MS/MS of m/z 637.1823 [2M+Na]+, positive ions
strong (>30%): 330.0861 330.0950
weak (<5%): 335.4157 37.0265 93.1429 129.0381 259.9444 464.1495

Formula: C17H13N3O3
Instrument: Bruker timsTOF Pro 2
Collision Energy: 20 eV
Ccs: 249.5
